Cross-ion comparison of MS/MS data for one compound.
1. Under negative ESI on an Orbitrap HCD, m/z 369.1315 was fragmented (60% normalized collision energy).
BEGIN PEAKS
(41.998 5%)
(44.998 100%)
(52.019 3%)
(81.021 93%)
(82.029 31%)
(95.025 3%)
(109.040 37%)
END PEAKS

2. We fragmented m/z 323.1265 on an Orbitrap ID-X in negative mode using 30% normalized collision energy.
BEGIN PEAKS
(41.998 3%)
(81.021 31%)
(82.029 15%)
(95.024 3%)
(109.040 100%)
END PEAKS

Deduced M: 324.1333 from 369.1315 as [M+HCOO]-, 324.1338 from 323.1265 as [M-H]-.
formula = C16H16N6O2
fragments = from the [M-H]- precursor, 109.040 C5H5N2O-
smiles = Cn1nccc1-c1cncc(CNC(=O)Cn2ncccc2=O)c1
